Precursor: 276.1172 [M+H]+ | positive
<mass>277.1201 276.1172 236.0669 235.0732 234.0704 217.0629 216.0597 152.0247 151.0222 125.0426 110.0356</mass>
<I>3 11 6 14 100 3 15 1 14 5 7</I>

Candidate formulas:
C14H17N3OS (+2.5 ppm), C19H14FN (-4.0 ppm), C10H17N3O6 (-6.6 ppm), C7H14FN9S (+8.1 ppm); 26 CHNOPSFCl formulas within 10 ppm
Elemental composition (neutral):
C14H17N3OS
Composition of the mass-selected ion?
C14H18N3OS+
Give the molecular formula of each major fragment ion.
234.0704 C11H12N3OS+; 216.0597 C11H10N3S+; 151.0222 C8H7OS+; 125.0426 C7H9S+; 110.0356 C4H4N3O+
Structure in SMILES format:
CSc1ccc(C(=O)Nc2ccnn2C(C)C)cc1
Instrument:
Bruker timsTOF Pro 2
Energy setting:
20 eV
CCS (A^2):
169.1
